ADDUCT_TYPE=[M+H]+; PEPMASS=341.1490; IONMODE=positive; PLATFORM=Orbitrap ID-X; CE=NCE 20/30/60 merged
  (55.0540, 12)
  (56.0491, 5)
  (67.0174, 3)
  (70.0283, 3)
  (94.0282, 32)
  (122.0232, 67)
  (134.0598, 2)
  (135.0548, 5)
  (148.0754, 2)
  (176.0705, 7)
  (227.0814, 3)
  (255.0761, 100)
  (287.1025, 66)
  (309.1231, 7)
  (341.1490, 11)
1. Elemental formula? C19H20N2O4
2. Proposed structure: COC(=O)c1ccccc1N(C)C(=O)c1ccnc(OCC2CC2)c1
